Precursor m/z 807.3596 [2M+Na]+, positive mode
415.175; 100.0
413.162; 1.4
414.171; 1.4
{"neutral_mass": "392.1848", "formula": "C22H24N4O3", "rdbe": "13", "instrument": "Bruker timsTOF Pro 2", "collision_energy": "60 eV", "ccs": "271.3"}
